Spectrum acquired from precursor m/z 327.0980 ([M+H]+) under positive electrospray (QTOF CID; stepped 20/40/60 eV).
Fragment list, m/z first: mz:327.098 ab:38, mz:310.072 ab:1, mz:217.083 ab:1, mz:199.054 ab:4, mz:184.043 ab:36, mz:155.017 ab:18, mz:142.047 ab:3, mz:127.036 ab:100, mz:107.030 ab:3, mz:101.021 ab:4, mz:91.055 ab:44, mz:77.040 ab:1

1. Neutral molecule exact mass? 326.0901
2. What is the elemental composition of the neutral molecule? C15H16F2N2O2S
3. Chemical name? 3-({[(2,6-difluorophenyl)methyl]amino}methyl)-N-methylbenzene-1-sulfonamide
4. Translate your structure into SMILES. CNS(=O)(=O)c1cccc(CNCc2c(F)cccc2F)c1
